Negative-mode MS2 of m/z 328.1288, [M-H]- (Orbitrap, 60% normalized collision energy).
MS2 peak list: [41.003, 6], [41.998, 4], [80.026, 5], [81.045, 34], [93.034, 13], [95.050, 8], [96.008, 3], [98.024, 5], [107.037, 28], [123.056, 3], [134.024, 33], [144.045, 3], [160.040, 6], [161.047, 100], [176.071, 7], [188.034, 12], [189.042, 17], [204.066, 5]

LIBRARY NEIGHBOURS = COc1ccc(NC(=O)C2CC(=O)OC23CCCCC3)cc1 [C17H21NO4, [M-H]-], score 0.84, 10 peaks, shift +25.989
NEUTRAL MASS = 329.1376
CANDIDATE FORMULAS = C10H24FN5O2S2 (+1.6 ppm), C14H23ClF3NO2 (-2.6 ppm), C14H29Cl2NOS (+4.2 ppm), C17H19N3O4 (-4.5 ppm), C13H29ClNO2PS (+4.7 ppm); 24 CHNOPSFCl formulas within 5 ppm
FORMULA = C17H19N3O4
FRAGMENTS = 189.042 C10H7NO3-, 161.047 C9H7NO2-, 134.024 C7H4NO2-, 107.037 C6H5NO-, 81.045 C4H5N2-
SMILES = COc1ccc(NC(=O)CCC(=O)NN=Cc2ccc(C)o2)cc1
